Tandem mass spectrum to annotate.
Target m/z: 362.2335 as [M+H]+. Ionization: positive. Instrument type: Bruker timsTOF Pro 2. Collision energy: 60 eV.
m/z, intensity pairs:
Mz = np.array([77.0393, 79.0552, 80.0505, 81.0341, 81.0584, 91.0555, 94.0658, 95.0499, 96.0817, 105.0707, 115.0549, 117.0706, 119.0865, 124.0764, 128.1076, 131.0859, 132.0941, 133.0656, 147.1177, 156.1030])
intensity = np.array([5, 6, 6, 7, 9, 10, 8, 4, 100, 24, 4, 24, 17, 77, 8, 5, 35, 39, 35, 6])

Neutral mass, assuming [M+H]+: 362.2335 - 1.0073 = 361.2262 Da.
With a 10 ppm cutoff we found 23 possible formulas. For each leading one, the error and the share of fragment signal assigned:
C21H31NO4 +2.5 ppm, 98%
C19H28FN5O -4.3 ppm, 99%
C15H32N5O3P +5.4 ppm, 83%
C14H28FN7O3 +6.8 ppm, 83%
C17H27N7O2 +10.0 ppm, 98%
Product-ion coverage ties C21H31NO4 with C19H28FN5O; formula assigned as C21H31NO4 (+2.5 ppm, RDBE 7).
Major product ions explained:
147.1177 C11H15+, loss of C10H17NO4
133.0656 C9H9O+, loss of C12H23NO3
132.0941 C10H12+, loss of C11H20NO4
124.0764 C7H10NO+, loss of C14H22O3
96.0817 C6H10N+, loss of C15H22O4
Substructure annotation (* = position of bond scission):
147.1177 *Cc1ccc(C(C)(C)C)cc1
133.0656 *C(=O)CCc1ccc(*)cc1
132.0941 *c1ccc(C(C)(C)C)cc1
124.0764 *N1CCCC(*)(COC)C1
Identified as COCC1(C(=O)O)CCCN(C(=O)CCc2ccc(C(C)(C)C)cc2)C1 (molecular formula C21H31NO4).
